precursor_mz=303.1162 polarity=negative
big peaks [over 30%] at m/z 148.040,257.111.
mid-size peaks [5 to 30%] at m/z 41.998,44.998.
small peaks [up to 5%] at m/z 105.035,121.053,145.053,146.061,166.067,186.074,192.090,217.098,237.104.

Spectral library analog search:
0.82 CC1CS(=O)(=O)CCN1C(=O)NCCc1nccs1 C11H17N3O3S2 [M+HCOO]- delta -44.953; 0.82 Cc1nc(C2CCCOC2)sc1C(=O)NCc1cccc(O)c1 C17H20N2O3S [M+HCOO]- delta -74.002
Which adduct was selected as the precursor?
[M+HCOO]-
Neutral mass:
258.1180
Deduce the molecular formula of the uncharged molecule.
C12H16F2N2O2
Product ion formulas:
257.111 C12H15F2N2O2-, 148.040 C8H6NO2-, 121.053 C7H7NO-, 41.998 CNO-
Which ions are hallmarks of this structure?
41.998 = cyanate
Double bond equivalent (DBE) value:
5
Any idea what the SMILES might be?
Cc1ccc(NC(=O)C(C)N)cc1OCC(F)F
Which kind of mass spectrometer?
Orbitrap ID-X, MSn scans merged into one pseudo-MS2
Collision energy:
NCE 15/20/40/60 merged
